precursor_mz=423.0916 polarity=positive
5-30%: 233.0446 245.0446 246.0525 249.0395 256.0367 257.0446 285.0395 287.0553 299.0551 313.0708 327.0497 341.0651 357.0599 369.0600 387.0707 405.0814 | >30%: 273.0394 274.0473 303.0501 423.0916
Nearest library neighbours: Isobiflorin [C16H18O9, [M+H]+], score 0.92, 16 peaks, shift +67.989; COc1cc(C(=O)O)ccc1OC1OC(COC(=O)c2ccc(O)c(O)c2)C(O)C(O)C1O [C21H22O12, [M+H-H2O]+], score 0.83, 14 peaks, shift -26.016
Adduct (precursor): [M+H]+
Candidate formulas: C19H18O11 (-1.4 ppm), C20H22O6S2 (-3.5 ppm), C20H14N4O7 (-4.6 ppm); 142 CHNOPSFCl formulas within 5 ppm
Predicted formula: C19H18O11
Annotated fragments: 303.0501 C15H11O7+; 274.0473 C14H10O6+; 273.0394 C14H9O6+
What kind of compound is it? 1-benzopyrans
Which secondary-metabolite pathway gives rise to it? Shikimates and Phenylpropanoids > Xanthones > Plant xanthones
Functional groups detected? phenol, alcohol, benzene ring
Structure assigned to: Isomangiferin
Can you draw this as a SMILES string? O=c1c2cc(O)c(O)cc2oc2c(C3OC(CO)C(O)C(O)C3O)c(O)cc(O)c12
Instrument: Orbitrap ID-X
Which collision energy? merged NCE 20/30/60
